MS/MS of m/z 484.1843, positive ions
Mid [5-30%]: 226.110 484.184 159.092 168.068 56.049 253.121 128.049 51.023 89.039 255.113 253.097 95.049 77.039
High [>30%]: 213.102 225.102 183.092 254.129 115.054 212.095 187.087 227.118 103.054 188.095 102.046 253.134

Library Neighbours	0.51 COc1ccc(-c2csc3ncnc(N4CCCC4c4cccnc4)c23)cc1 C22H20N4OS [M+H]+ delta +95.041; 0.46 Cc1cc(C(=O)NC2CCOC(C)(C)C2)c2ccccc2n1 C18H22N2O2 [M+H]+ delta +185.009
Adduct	[M+H]+
Formula	C26H24F3N3O3
Rdbe	15
Groups	lactam; methoxy; benzene ring; morpholine; imidazole; aryl fluoride
Smiles	COc1cc(C=C2CCC3COCC(c4cc(F)c(F)c(F)c4)N3C2=O)ccc1-n1cnc(C)c1
Name	gamma-Secretase Modulators
Instrument	Orbitrap ID-X, MSn scans merged into one pseudo-MS2
Collision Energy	stepped or merged NCE 20/40/60
